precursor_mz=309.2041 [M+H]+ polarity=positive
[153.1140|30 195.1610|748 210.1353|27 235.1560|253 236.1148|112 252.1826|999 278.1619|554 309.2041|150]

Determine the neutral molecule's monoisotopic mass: 308.1961. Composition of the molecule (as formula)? C14H24N6O2. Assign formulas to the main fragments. 278.1619 C13H20N5O2+; 252.1826 C12H22N5O+; 195.1610 C10H19N4+. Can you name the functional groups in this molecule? amide, urea, piperidine. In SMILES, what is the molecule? C(=O)(NC)NCC(=O)N1CCCC(c2nncn2C(C)C)C1. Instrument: Bruker timsTOF Pro 2. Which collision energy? 20 eV. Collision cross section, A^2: 168.3.
